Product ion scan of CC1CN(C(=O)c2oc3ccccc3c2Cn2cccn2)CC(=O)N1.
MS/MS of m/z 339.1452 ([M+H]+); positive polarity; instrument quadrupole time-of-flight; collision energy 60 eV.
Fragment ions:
over 30%: 103.055,159.045 | 5 to 30%: 77.039,83.061,115.055,131.050 | up to 5%: 91.055,102.047,145.066,170.061,186.092
